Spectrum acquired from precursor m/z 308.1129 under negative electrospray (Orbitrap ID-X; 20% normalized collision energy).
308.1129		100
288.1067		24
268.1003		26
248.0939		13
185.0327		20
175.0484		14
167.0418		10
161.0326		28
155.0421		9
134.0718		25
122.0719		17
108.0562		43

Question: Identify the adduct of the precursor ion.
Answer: [M-H]-
Question: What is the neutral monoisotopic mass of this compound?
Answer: 309.1201
Question: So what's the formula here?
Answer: C14H14F3N5
Question: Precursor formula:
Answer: C14H13F3N5-
Question: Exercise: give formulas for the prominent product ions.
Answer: 268.1003 C14H11FN5-, 161.0326 C6H4F3N2-, 108.0562 C5H6N3-
Question: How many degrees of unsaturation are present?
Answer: 9
Question: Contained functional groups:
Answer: pyridine; pyrimidine; trifluoromethyl
Question: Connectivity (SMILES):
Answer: Cc1cc(NC2CN(c3cc(C(F)(F)F)ccn3)C2)ncn1
